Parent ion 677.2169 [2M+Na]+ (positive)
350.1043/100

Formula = C15H21NO5S
Rdbe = 6
Instrument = Bruker timsTOF Pro 2
Collision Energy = 20 eV
Ccs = 237.9
